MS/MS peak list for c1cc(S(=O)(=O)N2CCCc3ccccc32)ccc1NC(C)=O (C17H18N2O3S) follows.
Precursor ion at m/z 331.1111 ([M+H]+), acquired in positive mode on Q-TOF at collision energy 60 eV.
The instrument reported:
65.039:634 77.039:167 78.034:76 79.055:153 80.050:215 89.039:27 92.050:586 93.034:252 103.055:51 104.062:84 105.070:305 106.067:159 108.045:682 115.055:143 117.058:300 117.070:49 130.066:246 132.082:999 134.061:257 134.097:85
